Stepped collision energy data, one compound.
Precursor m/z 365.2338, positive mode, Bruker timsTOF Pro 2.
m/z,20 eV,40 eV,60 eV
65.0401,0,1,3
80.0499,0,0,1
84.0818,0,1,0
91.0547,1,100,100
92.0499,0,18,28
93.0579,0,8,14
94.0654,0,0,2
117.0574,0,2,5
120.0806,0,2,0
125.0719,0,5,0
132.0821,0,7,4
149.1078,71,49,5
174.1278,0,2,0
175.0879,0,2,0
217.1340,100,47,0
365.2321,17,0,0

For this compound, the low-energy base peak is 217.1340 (C13H17N2O+) and the high-energy base peak is 91.0547 (C7H7+).
Selected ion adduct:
[M+H]+
Molecular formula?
C22H28N4O
Structure, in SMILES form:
O=C(NC1CCN(Cc2ccccc2)CC1)N(Cc1ccccn1)C1CC1
